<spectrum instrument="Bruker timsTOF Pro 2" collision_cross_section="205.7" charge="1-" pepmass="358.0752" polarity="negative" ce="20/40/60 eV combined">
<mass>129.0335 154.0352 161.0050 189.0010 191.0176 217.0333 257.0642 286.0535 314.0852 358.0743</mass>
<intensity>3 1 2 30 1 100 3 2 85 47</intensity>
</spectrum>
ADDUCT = [M-H]-
NEUTRAL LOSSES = CO2 (carbon dioxide) to 314.0852
FORMULA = C18H17NO5S
SMILES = O=C(O)C1CCCN1C(=O)c1ccc(-c2ccc3c(c2)OCCO3)s1
